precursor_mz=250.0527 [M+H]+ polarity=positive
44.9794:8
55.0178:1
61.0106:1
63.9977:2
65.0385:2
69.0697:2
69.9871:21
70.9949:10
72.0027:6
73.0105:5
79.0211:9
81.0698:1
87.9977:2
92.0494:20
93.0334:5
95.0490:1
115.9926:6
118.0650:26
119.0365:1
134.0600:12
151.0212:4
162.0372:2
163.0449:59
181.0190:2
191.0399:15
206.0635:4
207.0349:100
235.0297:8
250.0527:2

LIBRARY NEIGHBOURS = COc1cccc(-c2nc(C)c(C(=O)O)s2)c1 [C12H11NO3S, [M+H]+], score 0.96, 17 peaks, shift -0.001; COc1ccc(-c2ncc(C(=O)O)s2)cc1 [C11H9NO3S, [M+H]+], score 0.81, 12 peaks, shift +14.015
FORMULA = C12H11NO3S
FRAGMENTS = 207.0349 C10H9NO2S+; 191.0399 C10H9NOS+; 163.0449 C9H9NS+
SMILES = COc1ccc(-c2nc(C)c(C(=O)O)s2)cc1
INSTRUMENT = Orbitrap ID-X
COLLISION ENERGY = NCE 60%
